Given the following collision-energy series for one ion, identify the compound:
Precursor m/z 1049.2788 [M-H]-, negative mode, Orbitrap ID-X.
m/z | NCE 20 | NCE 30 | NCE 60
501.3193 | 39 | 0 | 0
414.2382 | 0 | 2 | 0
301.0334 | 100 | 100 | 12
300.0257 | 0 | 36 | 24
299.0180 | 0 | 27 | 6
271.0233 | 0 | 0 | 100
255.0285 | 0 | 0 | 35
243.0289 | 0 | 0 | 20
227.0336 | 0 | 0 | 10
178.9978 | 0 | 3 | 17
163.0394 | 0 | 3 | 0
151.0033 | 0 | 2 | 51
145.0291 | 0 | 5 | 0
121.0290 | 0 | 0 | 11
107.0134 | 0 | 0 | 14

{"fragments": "300.0257 C15H8O7-, 299.0180 C15H7O7-, 271.0233 C14H7O6-, 255.0285 C14H7O5-, 151.0033 C7H3O4-, 107.0134 C6H3O2-", "formula": "C47H54O27", "class": "Flavonoids / Flavonoid glycosides", "name": "Camelliquercetiside A", "smiles": "CC1OC(OCC2OC(Oc3c(-c4ccc(O)c(O)c4)oc4cc(O)cc(O)c4c3=O)C(OC(=O)C=Cc3ccc(O)cc3)C(OC3OCC(O)C(O)C3O)C2O)C(O)C(OC2OC(CO)C(O)C(O)C2O)C1O", "reported_from": "Camellia sinensis"}
